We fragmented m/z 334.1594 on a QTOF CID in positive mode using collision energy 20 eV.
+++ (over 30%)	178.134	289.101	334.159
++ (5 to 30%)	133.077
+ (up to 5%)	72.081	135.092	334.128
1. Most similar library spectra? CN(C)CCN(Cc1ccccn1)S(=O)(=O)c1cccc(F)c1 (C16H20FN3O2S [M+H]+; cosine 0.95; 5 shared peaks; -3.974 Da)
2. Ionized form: [M+H]+
3. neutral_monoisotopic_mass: 333.1511
4. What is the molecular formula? C17H23N3O2S
5. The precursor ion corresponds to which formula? C17H24N3O2S+
6. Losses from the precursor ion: C2H7N (dimethylamine or ethylamine) to 289.101
7. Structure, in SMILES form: Cc1ccc(S(=O)(=O)N(CCN(C)C)Cc2ccccn2)cc1
